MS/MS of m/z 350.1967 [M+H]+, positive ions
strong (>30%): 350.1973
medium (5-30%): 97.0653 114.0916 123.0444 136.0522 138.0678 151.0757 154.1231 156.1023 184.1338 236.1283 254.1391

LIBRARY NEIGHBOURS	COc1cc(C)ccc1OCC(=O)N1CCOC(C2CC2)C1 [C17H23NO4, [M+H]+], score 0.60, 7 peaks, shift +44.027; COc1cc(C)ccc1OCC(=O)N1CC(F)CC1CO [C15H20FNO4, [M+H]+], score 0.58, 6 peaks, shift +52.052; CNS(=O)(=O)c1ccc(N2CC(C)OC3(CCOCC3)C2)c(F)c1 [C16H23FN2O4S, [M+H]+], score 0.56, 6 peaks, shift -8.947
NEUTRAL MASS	349.1889
FORMULA	C19H27NO5
SMILES	COc1cc(C)ccc1OCC(=O)N1CC(C)OC2(CCOCC2)C1
INSTRUMENT	Bruker timsTOF Pro 2
COLLISION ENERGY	stepped 20/40/60 eV
CCS	187.7
